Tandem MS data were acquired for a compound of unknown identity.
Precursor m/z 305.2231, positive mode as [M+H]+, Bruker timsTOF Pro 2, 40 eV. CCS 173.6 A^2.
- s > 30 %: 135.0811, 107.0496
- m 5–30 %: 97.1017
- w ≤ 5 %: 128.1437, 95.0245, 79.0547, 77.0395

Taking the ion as [M+H]+, the neutral mass is 305.2231 - 1.0073 = 304.2158 Da.
9 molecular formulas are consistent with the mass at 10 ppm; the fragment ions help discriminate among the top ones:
C11H28N8S +0.2 ppm, 9%
C18H28N2O2 +2.5 ppm, 100%
C13H29ClN6 +5.3 ppm, 97%
C13H26F2N6 -9.5 ppm, 97%
Product-ion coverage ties C18H28N2O2 with C13H29ClN6; formula assigned as C18H28N2O2 (+2.5 ppm, RDBE 6).
Proposed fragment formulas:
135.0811 C9H11O+, loss of C9H18N2O
107.0496 C7H7O+, loss of C11H22N2O; hydroxybenzyl
97.1017 C7H13+, loss of C11H16N2O2
All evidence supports C18H28N2O2 with the connectivity CC(Cc1ccc(O)cc1)NC(=O)N(C)C1CCCCCC1.
